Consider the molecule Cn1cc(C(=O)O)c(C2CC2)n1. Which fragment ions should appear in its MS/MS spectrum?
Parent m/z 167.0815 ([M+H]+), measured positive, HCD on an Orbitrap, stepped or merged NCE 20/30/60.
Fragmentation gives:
mass;rel_int
149.071;1000
121.076;424
167.082;396
80.049;211
94.065;177
139.050;151
53.038;119
42.034;117
108.044;77
139.087;67
95.060;59
54.034;57
105.044;57
83.060;41
96.068;37
93.045;35
